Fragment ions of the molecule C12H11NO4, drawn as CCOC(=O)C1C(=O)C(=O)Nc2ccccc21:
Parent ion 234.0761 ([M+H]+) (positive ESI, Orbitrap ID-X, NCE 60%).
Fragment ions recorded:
Large (> 30 %):
104.049 [C7H6N+]; 114.034 [C8H4N+]; 132.044 [C8H6NO+]
Medium (5–30 %):
95.049; 160.039 [C9H6NO2+]; 188.035 [C10H6NO3+]
Small (≤ 5 %):
77.039 [C6H5+]; 105.033 [C7H5O+]; 142.029 [C9H4NO+]; 170.024 [C10H4NO2+]; 206.045 [C10H8NO4+]
